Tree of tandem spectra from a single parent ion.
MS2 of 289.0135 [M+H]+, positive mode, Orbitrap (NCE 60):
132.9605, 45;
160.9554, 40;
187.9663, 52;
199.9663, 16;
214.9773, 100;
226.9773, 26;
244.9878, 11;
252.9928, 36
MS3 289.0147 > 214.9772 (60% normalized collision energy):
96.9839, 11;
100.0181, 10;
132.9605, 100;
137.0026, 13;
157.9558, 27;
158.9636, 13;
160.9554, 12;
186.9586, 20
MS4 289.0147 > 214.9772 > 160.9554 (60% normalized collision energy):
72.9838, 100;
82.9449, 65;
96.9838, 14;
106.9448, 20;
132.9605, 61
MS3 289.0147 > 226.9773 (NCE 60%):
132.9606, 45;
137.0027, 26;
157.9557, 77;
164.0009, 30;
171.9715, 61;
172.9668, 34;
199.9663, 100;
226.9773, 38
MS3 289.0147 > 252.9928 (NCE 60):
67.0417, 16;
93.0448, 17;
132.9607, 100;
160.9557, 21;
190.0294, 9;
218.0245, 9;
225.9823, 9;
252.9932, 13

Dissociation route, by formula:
C11H11Cl2N2O3+ -(C3H6O2)-> C8H5Cl2N2O+ -(C2H2N2)-> C6H3Cl2O+
C11H11Cl2N2O3+ -(C2H6O2)-> C9H5Cl2N2O+
C11H11Cl2N2O3+ -(H4O2)-> C11H7Cl2N2O+
Question: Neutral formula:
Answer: C11H10Cl2N2O3
Question: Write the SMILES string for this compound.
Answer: OC1CN(c2nc3cc(Cl)cc(Cl)c3o2)CC1O
